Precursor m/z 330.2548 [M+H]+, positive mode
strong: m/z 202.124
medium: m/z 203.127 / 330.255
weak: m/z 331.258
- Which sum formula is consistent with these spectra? C20H31N3O
- Which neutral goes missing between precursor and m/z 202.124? C7H16N2
- Structure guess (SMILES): c1cc(N2CCCCCC2)ccc1C(=O)N(CCC)C1CCNC1
- Instrument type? Bruker timsTOF Pro 2
- CE: 20 eV
- Collision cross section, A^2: 191.3
